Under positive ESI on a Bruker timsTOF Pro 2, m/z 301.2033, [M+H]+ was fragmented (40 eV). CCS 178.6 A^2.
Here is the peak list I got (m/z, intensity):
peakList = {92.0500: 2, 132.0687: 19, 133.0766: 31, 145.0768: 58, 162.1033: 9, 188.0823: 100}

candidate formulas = C17H24N4O (+3.4 ppm), C17H32S2 (+4.9 ppm), C14H28N4OS (-7.9 ppm); 11 CHNOPSFCl formulas within 10 ppm
formula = C17H24N4O
precursor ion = C17H25N4O+
fragments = 188.0823 C10H10N3O+, 145.0768 C9H9N2+, 133.0766 C8H9N2+
rdbe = 8
smiles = CC1CCCCC1NC(=O)NCCc1nc2ccccc2[nH]1
name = 3-[2-(1H-1,3-benzodiazol-2-yl)ethyl]-1-(2-methylcyclohexyl)urea
